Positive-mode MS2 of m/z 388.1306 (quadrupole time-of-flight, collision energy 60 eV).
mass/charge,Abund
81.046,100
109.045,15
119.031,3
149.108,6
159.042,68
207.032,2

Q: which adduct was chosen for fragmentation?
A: [M+H]+
Q: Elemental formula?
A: C17H20F3N3O2S
Q: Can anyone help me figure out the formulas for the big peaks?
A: 159.042 C8H6F3+, 109.045 C7H6F+
Q: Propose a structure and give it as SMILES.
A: n1(C2CCCC2)ccc(CNS(=O)(=O)Cc2cccc(C(F)(F)F)c2)n1
